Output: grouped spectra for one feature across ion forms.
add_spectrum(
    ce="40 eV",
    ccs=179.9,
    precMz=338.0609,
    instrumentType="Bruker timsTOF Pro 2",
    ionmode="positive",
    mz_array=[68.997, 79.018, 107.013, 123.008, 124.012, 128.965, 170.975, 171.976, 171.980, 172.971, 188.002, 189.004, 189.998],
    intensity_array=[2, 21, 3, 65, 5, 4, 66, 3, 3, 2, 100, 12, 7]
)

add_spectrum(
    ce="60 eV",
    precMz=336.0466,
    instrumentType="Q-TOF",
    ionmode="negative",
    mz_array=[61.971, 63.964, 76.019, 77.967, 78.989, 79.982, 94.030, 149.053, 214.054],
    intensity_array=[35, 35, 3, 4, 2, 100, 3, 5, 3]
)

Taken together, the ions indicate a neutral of 337.0536 from 338.0609 as [M+H]+; 337.0539 from 336.0466 as [M-H]-.
Give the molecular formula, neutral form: C14H12FN3O4S. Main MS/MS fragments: from the [M-H]- precursor, 149.053 C8H6FN2-; 79.982 H2NO2S-; 77.967 NO2S-; 63.964 O2S-; 61.971 NOS-. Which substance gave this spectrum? 5-[3-(3-fluoro-4-methylphenyl)-1,2,4-oxadiazol-5-yl]-2-methylfuran-3-sulfonamide. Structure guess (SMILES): Cc1ccc(-c2noc(-c3cc(S(N)(=O)=O)c(C)o3)n2)cc1F.
